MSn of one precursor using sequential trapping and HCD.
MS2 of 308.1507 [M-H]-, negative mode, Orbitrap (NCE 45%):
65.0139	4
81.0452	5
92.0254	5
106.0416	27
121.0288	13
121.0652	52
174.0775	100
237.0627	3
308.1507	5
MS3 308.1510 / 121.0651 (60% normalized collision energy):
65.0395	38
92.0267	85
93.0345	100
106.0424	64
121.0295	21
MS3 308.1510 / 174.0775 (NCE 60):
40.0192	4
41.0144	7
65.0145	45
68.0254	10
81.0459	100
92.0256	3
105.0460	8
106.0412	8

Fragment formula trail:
C17H18N5O-, minus C9H9N5 gives C8H9O-
C17H18N5O-, minus C9H10O gives C8H8N5-
Question: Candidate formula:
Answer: C17H19N5O
Question: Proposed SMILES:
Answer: COc1cccc(CCNc2cc(-n3ccnc3C)ncn2)c1
